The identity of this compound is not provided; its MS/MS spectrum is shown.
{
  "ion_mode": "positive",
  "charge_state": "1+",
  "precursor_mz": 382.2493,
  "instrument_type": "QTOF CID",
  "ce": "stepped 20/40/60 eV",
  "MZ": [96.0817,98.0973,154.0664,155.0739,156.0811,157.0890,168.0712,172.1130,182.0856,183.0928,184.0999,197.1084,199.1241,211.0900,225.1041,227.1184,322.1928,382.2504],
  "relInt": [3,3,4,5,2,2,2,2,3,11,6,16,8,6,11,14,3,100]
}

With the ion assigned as [M+H]+, the free molecule has mass 382.2493 - 1.0073 = 381.2420.
33 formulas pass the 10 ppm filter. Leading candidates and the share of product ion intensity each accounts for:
C23H31N3O2 +1.0 ppm, 98%
C21H36NO3P -3.3 ppm, 90%
C22H36ClNO2 -3.8 ppm, 79%
C19H27N9 +8.1 ppm, 91%
Assigned: C23H31N3O2; ppm error +1.0; rings + double bonds 10.
What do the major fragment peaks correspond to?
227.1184 C14H15N2O+, loss of C9H17NO
225.1041 C14H13N2O+, loss of C9H19NO
199.1241 C13H15N2+, loss of C10H17NO2
197.1084 C13H13N2+, loss of C10H19NO2
184.0999 C12H12N2+, loss of C11H20NO2
183.0928 C12H11N2+, loss of C11H21NO2
182.0856 C12H10N2+, loss of C11H22NO2
155.0739 C11H9N+, loss of C12H23N2O2
154.0664 C11H8N+, loss of C12H24N2O2
Which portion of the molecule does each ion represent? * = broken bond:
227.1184 *C(=O)c1cncc(-c2ccc(N(C)C)cc2)c1
225.1041 *C(=O)c1cncc(-c2ccc(N(C)C)cc2)c1
199.1241 *c1cncc(-c2ccc(N(C)C)cc2)c1
197.1084 *c1cncc(-c2ccc(N(C)C)cc2)c1
Verdict: CCCOC1CCCN(C(=O)c2cncc(-c3ccc(N(C)C)cc3)c2)CC1 (formula C23H31N3O2).
